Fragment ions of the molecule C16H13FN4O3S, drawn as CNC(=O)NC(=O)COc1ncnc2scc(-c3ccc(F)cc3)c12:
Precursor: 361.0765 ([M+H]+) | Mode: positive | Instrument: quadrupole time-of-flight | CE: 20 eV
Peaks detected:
STRONG (>30%): 287.029 [C14H8FN2O2S+], 330.035 [C15H9FN3O3S+] | MEDIUM (5-30%): 259.034 [C13H8FN2OS+], 332.032 | WEAK (<5%): 289.029, 304.056 [C14H11FN3O2S+]
